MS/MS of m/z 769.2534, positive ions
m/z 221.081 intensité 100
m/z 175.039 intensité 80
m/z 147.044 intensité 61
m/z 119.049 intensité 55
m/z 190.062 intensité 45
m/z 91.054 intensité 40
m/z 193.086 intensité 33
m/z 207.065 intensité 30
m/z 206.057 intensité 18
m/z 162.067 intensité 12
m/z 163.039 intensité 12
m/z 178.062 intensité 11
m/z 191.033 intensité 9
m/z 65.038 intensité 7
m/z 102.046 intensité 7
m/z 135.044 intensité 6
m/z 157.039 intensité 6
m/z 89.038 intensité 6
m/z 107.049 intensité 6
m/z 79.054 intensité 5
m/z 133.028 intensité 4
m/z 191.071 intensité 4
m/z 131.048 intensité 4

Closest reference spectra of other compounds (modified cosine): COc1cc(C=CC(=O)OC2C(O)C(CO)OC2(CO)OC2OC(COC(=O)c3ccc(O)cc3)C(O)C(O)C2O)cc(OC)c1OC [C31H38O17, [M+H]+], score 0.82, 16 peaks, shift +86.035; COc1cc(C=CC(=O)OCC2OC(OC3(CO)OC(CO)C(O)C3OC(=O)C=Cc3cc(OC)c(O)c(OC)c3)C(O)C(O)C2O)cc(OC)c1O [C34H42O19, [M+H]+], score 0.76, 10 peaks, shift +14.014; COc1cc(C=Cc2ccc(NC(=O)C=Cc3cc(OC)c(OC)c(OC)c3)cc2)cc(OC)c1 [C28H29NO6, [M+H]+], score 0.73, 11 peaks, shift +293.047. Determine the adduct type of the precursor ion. [M+H]+. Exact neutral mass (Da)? 768.2477. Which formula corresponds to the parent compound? C35H44O19. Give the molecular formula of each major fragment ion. 221.081 C12H13O4+; 207.065 C11H11O4+; 193.086 C11H13O3+; 190.062 C11H10O3+; 175.039 C10H7O3+; 147.044 C9H7O2+; 119.049 C8H7O+; 91.054 C7H7+. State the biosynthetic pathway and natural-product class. Shikimates and Phenylpropanoids > Lignans. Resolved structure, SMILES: COc1cc(C=CC(=O)OCC2OC(OC3(CO)OC(CO)C(O)C3OC(=O)C=Cc3cc(OC)c(OC)c(OC)c3)C(O)C(O)C2O)cc(OC)c1O. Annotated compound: Tenuifoliside C. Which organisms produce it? Polygala tenuifolia, Polygala sibirica, Polygala glomerata, among others. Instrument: Orbitrap ID-X. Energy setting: NCE 60.
